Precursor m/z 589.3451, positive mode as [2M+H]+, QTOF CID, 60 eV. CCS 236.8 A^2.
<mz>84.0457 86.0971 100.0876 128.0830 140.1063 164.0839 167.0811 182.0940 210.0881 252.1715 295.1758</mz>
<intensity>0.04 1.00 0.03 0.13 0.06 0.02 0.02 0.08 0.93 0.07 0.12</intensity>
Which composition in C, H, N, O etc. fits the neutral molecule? C14H22N4O3. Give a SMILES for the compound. CC(C)CN1CC(C(=O)N(C)CCc2ncon2)CC1=O.
